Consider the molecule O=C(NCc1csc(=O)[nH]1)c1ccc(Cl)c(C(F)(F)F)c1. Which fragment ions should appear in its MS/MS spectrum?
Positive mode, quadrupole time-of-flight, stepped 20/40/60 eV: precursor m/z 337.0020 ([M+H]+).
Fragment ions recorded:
- above 30% of base peak: 114.001	178.988 [C7H3ClF3+]	206.983	224.009 [C8H6ClF3NO+]
- 5-30%: 144.019	337.004 [C12H9ClF3N2O2S+]
- below 5%: 144.025	207.022
